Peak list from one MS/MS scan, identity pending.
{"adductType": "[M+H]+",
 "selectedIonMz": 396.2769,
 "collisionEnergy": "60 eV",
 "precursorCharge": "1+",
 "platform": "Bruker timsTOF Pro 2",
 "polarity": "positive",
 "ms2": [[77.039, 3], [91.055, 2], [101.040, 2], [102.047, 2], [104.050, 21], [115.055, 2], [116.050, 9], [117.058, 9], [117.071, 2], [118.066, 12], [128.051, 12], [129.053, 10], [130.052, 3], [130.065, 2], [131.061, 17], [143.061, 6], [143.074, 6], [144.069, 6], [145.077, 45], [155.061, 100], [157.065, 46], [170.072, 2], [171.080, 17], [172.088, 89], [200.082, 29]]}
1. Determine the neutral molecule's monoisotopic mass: 395.2685
2. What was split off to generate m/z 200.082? C12H24N2
3. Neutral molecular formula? C23H33N5O
4. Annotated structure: Cn1cc(Nc2cccc(C(=O)N3CCCN(CC4CCCCC4)CC3)c2)cn1
